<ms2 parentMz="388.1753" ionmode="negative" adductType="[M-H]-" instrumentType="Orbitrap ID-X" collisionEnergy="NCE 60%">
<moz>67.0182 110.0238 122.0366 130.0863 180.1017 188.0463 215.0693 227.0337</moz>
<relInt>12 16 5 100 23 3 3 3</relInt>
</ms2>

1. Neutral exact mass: 389.1838
2. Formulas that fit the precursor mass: C15H28FN7S2 (-1.5 ppm), C16H34Cl2FN3S (-2.3 ppm), C17H29ClFN5S (+2.5 ppm), C21H27NO6 (-3.2 ppm); 36 CHNOPSFCl formulas within 5 ppm
3. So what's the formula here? C21H27NO6
4. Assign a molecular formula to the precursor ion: C21H26NO6-
5. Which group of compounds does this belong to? Amino acids, peptides, and analogues
6. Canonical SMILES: COc1ccc2c(C)c(CCC(=O)NC(CC(C)C)C(=O)O)c(=O)oc2c1C
7. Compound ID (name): EiM07-28543
